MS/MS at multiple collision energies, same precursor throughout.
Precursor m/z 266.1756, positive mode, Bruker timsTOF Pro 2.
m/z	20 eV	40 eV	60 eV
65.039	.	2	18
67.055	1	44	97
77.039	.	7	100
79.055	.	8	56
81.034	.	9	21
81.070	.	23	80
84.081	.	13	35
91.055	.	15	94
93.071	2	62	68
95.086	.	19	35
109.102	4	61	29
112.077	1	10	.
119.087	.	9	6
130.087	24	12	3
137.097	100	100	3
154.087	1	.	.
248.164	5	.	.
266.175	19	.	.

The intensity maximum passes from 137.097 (C9H13O+) at low energy to 77.039 (C6H5+) at high energy.
Q: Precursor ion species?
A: [M+H]+
Q: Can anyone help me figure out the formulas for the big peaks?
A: 137.097 C9H13O+; 130.087 C6H12NO2+; 112.077 C6H10NO+; 109.102 C8H13+; 95.086 C7H11+; 93.071 C7H9+; 91.055 C7H7+; 84.081 C5H10N+
Q: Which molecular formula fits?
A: C15H23NO3
Q: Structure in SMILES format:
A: CC1CCC(=CC(=O)N2CCCC(C(=O)O)C2)CC1
